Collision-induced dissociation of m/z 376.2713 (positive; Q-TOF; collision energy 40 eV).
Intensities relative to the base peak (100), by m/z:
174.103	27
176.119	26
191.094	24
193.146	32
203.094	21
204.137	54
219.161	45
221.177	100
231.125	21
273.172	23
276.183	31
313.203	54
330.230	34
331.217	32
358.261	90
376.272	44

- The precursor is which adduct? [M+H]+
- How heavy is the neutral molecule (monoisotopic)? 375.2634
- Precursor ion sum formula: C20H34N5O2+
- Major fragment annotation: 358.261 C20H32N5O+, 313.203 C18H25N4O+, 221.177 C12H21N4+
- Give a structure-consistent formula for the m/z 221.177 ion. C12H21N4+
- What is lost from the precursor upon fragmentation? H2O (water) to 358.261
- Which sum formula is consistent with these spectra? C20H33N5O2
- Double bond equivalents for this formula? 7
- Key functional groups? amide, alcohol, tertiary amine, aniline nitrogen, piperidine, pyrrolidine, pyrimidine
- Give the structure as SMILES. CCC1(O)CCN(C(=O)c2nc(C)c(C)c(N3CCC(N(C)C)C3)n2)CC1
- Compound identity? 1-{4-[(3R)-3-(dimethylamino)pyrrolidin-1-yl]-5,6-dimethylpyrimidine-2-carbonyl}-4-ethylpiperidin-4-ol
